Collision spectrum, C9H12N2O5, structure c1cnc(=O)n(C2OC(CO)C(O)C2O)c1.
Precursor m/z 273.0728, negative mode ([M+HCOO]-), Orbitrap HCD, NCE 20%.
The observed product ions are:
MEDIUM at m/z 227.0667 [C9H11N2O5-].
STRONG at m/z 44.9978,95.0247 [C4H3N2O-].
